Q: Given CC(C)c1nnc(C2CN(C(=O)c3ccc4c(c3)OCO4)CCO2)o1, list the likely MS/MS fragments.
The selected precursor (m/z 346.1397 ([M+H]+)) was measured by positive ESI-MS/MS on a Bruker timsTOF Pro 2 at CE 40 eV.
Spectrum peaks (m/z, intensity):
94.029   9 "C5H4NO+"; 121.029   13 "C7H5O2+"; 149.024   100 "C8H5O3+"; 162.092   10 "C10H12NO+"
CCS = 181.1
